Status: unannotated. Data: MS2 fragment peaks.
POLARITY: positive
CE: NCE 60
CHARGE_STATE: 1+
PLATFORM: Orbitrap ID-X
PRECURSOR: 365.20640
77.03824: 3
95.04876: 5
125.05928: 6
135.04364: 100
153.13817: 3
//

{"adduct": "[M+H]+", "formula": "C19H28N2O5", "smiles": "COC(=O)C(CC(C)C)NC(=O)CCCNC(=O)c1ccc(OC)cc1"}
